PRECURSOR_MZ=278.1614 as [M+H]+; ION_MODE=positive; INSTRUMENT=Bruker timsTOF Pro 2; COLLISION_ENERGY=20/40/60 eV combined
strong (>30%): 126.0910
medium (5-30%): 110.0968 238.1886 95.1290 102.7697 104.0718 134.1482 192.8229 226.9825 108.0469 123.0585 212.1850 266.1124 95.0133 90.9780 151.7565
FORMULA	C13H19N5O2
PRECURSOR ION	C13H20N5O2+
SMILES	Cc1cc(CN2CCCC(O)(Cn3ccnn3)C2)no1
